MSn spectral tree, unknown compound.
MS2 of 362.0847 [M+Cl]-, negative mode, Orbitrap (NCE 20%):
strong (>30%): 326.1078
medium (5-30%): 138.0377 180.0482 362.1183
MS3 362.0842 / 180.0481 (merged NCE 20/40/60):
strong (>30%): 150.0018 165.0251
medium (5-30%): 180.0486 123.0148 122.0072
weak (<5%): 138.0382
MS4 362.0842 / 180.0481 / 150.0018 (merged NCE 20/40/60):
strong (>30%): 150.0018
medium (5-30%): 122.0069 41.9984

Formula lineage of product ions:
C16H17ClN5OS-, minus C7H7ClN4 gives C9H10NOS-, minus C2H6 gives C7H4NOS-
Molecular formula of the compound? C16H17N5OS
Proposed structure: CSc1ccc(NC(=O)CCNc2cnc3cnccn23)cc1
What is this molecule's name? 3-({IMIDAZO[1,2-A]PYRAZIN-3-YL}AMINO)-N-[4-(METHYLSULFANYL)PHENYL]PROPANAMIDE
